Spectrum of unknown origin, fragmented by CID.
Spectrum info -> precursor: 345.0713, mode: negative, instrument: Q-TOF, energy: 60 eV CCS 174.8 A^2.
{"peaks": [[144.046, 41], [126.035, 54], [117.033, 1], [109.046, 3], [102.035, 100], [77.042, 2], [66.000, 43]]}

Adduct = [M-H]-
Formula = C17H15FN2O3S
Name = 5-fluoro-2-methyl-N-[(5-phenyl-1,3-oxazol-2-yl)methyl]benzene-1-sulfonamide
Smiles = N(Cc1ncc(-c2ccccc2)o1)S(=O)(=O)c1cc(F)ccc1C
